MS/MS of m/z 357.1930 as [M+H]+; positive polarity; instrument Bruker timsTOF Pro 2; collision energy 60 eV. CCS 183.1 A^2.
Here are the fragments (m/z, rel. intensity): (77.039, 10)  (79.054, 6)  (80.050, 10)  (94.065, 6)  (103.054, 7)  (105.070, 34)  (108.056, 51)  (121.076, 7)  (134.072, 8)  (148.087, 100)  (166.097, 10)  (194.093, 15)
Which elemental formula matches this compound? C19H24N4O3
Annotated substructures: carboxylic acid, amide, benzene ring, pyrrolidine, pyrazole
2D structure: Cc1ccccc1CN(C)C(=O)C1CCC(C(=O)O)N1c1cnn(C)c1
